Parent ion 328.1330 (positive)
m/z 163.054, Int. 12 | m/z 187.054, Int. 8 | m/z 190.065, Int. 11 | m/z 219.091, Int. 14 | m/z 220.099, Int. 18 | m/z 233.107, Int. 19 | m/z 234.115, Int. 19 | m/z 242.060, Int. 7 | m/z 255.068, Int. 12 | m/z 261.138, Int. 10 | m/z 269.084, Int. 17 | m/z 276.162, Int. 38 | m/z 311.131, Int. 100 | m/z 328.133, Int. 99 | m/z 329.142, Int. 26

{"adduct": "[M]+", "formula": "C19H21ClN2O", "rdbe": "10", "smiles": "CC1CCN(c2cc(N)cc(C(=O)c3ccc(Cl)cc3)c2)CC1", "instrument": "Orbitrap ID-X, MSn scans merged into one pseudo-MS2", "collision_energy": "stepped or merged NCE 20/40/45/60"}
